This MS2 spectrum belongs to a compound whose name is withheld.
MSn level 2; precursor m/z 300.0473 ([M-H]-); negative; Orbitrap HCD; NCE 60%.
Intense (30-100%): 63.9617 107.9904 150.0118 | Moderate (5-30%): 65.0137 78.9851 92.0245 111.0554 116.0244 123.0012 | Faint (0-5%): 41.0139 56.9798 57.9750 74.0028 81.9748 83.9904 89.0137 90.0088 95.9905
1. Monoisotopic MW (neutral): 301.0555
2. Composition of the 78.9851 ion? CH3O2S-
3. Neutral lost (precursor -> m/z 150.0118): C5H10O3S
4. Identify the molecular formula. C11H15N3O3S2
5. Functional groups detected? aniline nitrogen; sulfonamide; thiophene
6. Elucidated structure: Cc1sc(-c2nnc(C(C)C)o2)cc1NS(C)(=O)=O
7. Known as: N-{2-METHYL-5-[5-(PROPAN-2-YL)-1,3,4-OXADIAZOL-2-YL]THIOPHEN-3-YL}METHANESULFONAMIDE
